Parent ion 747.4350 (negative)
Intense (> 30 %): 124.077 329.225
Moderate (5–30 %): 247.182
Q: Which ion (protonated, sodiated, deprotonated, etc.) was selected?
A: [2M-H]-
Q: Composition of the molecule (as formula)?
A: C21H30N2O4
Q: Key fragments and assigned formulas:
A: 329.225 C20H29N2O2-; 247.182 C15H23N2O-; 124.077 C7H10NO-
Q: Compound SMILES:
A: O=C(O)C1(C(=O)N2CCN(C(=O)C34CC5CC(CC(C5)C3)C4)CC2)CCC1
Q: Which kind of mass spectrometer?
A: Bruker timsTOF Pro 2
Q: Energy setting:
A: 60 eV
Q: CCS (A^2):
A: 268.6
